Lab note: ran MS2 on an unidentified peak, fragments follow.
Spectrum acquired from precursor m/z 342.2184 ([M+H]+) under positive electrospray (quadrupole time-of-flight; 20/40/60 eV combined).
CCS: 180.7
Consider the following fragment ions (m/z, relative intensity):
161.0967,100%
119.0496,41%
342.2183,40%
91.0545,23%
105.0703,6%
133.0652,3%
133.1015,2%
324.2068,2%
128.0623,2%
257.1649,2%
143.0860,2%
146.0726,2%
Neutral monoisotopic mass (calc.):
341.2103
Formula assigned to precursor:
C20H28N3O2+
Which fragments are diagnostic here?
91.0545 = benzyl/tropylium
Which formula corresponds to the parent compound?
C20H27N3O2
Substructures:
secondary amine; benzene ring; imidazole
Resolved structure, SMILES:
CCn1ccnc1C1OCCC1NCc1cccc2c1OC(C)(C)C2
